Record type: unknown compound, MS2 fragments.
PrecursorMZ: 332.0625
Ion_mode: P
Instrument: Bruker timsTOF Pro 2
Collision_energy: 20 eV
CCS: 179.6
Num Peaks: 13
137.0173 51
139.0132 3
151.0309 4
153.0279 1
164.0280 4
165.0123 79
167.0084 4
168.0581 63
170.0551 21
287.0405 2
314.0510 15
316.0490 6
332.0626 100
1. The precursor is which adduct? [M+H]+
2. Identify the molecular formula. C16H14ClN3OS
3. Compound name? N-[1-(3-chlorophenyl)cyclopropyl]-2-{imidazo[2,1-b][1,3]thiazol-6-yl}acetamide
4. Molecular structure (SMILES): O=C(Cc1cn2ccsc2n1)NC1(c2cccc(Cl)c2)CC1
